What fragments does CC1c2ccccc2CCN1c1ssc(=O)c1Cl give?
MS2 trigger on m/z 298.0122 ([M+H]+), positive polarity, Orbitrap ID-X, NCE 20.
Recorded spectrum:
91.0542 / 2 C7H7+; 131.0854 / 58 C10H11+; 132.0807 / 2 C9H10N+; 146.0963 / 22 C10H12N+; 152.9228 / 3 C3H2ClOS2+; 252.9658 / 3; 264.0248 / 81; 280.0023 / 2 C13H11ClNS2+; 298.0128 / 100 C13H13ClNOS2+
